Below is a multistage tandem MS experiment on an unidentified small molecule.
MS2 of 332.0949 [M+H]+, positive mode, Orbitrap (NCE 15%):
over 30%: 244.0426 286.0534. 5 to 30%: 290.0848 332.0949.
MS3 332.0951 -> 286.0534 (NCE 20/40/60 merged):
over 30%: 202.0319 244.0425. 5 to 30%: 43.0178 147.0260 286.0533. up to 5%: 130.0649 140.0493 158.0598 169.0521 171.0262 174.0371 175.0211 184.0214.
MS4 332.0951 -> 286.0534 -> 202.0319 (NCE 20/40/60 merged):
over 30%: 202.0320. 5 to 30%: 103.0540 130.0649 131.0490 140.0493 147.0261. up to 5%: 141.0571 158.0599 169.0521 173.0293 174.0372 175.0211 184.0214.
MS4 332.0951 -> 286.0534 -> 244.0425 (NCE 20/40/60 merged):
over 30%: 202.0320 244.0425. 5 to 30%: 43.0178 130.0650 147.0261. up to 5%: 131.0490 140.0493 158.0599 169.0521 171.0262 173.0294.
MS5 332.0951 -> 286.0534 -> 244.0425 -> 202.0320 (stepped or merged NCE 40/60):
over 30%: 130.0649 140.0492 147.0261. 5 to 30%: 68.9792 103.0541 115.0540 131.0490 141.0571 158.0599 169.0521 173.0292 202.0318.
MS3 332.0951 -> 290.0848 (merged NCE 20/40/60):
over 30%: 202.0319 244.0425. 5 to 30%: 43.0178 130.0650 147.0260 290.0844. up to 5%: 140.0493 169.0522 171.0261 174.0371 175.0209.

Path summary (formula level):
C17H18NO4S+ -(C2H6O)-> C15H12NO3S+ -(C2H2O)-> C13H10NO2S+ -(C2H2O)-> C11H8NOS+
C17H18NO4S+ -(C2H2O)-> C15H16NO3S+
Give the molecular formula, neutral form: C17H17NO4S
Inferred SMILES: CCOC(=O)c1c(NC(C)=O)sc(C(C)=O)c1-c1ccccc1
